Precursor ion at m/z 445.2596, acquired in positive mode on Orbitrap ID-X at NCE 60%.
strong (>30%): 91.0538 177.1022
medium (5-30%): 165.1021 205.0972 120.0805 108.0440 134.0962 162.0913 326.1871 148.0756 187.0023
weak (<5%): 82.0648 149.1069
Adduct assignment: [M+H]+
What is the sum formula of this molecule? C27H32N4O2
Assign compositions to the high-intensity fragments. 326.1871 C19H24N3O2+, 205.0972 C11H13N2O2+, 177.1022 C10H13N2O+, 165.1021 C9H13N2O+, 162.0913 C10H12NO+, 134.0962 C9H12N+, 120.0805 C8H10N+, 91.0538 C7H7+
Neutral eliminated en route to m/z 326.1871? C8H9N
Identify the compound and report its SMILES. Cc1ccc(NC(=O)Cn2c(C(C)C)nc3c(c2=O)CN(Cc2ccccc2)CC3)cc1C
